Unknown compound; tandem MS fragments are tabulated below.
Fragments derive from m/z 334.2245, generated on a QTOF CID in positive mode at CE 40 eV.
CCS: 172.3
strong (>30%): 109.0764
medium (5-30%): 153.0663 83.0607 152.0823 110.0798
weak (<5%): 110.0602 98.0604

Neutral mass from [M+H]+: 334.2245 - 1.0073 = 333.2172 Da.
Elemental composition C17H27N5O2 (+2.2 ppm, RDBE 7), picked from 13 formulas within 10 ppm.
The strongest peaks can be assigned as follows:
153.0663 C7H9N2O2+, loss of C10H19N3
152.0823 C7H10N3O+, loss of C10H18N2O
110.0602 C6H8NO+, loss of C11H20N4O
109.0764 C6H9N2+, loss of C11H19N3O2
98.0604 C5H8NO+, loss of C12H20N4O
83.0607 C4H7N2+, loss of C13H21N3O2
Answer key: 1-[1-(1-tert-butyl-3-methyl-1H-pyrazol-4-yl)ethyl]-3-[(3,5-dimethyl-1,2-oxazol-4-yl)methyl]urea (C17H27N5O2); SMILES Cc1nn(C(C)(C)C)cc1C(C)NC(=O)NCc1c(C)noc1C
